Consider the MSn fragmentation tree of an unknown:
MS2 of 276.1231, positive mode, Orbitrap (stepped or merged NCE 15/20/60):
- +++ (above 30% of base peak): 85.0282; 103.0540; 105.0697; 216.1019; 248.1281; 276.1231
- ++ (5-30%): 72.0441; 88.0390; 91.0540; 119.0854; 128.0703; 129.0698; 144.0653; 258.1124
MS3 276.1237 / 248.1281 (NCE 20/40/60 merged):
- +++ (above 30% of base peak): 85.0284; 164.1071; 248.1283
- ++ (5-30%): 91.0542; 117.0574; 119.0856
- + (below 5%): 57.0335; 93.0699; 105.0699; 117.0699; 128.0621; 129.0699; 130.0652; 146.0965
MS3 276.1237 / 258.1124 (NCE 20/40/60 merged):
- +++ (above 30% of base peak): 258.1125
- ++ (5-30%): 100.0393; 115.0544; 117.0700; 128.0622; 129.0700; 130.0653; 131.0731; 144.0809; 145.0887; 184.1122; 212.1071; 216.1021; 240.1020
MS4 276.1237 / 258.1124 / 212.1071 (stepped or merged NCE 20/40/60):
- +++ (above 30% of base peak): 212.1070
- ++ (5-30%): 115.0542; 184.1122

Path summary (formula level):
C15H18NO4+, minus CO gives C14H18NO3+
C15H18NO4+, minus H2O gives C15H16NO3+, minus CH2O2 gives C14H14NO+
What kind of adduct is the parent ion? [M+H]+
Composition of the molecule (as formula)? C15H17NO4
Assigned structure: c12ccccc1C(C(=O)N1CCOC(CC(=O)O)C1)C2
